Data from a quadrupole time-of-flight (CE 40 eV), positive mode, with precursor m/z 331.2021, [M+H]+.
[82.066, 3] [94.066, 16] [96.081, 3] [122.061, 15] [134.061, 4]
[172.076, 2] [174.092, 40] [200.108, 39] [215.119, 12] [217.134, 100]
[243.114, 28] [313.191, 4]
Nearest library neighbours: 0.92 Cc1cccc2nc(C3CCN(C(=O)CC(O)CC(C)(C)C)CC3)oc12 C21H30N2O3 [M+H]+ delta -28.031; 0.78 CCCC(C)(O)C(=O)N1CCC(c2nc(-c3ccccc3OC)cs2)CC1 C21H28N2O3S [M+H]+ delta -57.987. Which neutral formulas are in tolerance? C19H26N2O3 (+1.5 ppm), C17H28F2N2S (+2.1 ppm), C13H27N6O2P (+4.6 ppm), C17H23FN6 (-6.1 ppm), C19H29ClF2 (+6.8 ppm); 25 CHNOPSFCl formulas within 10 ppm. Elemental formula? C19H26N2O3. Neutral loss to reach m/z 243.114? C5H12O. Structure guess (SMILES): Cc1cccc2nc(C3CCN(C(=O)CC(O)C(C)C)CC3)oc12.
